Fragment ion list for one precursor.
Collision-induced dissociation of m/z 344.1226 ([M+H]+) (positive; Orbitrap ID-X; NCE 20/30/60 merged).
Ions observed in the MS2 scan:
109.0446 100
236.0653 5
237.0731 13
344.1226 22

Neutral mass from [M+H]+: 344.1226 - 1.0073 = 343.1153 Da.
formula_candidates=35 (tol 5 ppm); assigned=C18H18FN3OS; error=-0.4 ppm; rdbe=11
Diagnostic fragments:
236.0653 C11H11FN3S+, loss of C7H8O
109.0446 C7H6F+, loss of C11H13N3OS; fluorobenzyl
Each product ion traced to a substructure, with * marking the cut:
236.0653 *Cc1nnc(SCc2ccc(F)cc2)n1C
109.0446 *Cc1ccc(F)cc1
Everything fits Cc1ccccc1OCc1nnc(SCc2ccc(F)cc2)n1C, a C18H18FN3OS molecule.
